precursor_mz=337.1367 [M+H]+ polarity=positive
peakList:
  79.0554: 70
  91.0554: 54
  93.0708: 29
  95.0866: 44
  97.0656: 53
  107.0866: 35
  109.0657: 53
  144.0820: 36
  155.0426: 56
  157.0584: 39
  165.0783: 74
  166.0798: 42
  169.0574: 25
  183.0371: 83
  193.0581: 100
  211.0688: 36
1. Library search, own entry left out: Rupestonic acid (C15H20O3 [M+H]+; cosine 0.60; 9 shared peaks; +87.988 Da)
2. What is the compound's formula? C17H18F2N2O3
3. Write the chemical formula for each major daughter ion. 211.0688 C10H9F2N2O+, 193.0581 C10H7F2N2+, 183.0371 C8H5F2N2O+, 165.0783 C9H11NO2+, 157.0584 C7H7F2N2+, 155.0426 C7H5F2N2+, 97.0656 C6H9O+, 95.0866 C7H11+
4. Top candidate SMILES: O=C1CN(C(=O)C2CC2C2CCOCC2)c2cc(F)c(F)cc2N1
5. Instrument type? Bruker timsTOF Pro 2
6. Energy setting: 40 eV
7. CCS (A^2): 174.1
